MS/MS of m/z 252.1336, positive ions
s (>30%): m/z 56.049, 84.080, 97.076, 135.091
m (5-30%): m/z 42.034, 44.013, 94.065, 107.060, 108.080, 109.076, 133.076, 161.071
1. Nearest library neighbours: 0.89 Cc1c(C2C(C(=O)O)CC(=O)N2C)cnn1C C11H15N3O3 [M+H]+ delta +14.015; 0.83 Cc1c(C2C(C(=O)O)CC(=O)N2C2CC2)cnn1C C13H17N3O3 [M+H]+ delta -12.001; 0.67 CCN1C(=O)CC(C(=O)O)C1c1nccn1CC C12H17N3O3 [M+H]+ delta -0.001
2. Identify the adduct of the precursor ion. [M+H]+
3. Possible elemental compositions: C7H18ClN7O (+0.7 ppm), C12H17N3O3 (-2.7 ppm), C12H20ClF2N (+4.3 ppm); 4 CHNOPSFCl formulas within 5 ppm
4. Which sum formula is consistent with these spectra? C12H17N3O3
5. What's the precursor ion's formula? C12H18N3O3+
6. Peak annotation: 135.091 C8H11N2+; 133.076 C8H9N2+; 97.076 C5H9N2+; 84.080 C5H10N+; 56.049 C3H6N+
7. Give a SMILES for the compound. CCN1C(=O)CC(C(=O)O)C1c1cnn(C)c1C
8. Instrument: Orbitrap ID-X
9. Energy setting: NCE 60
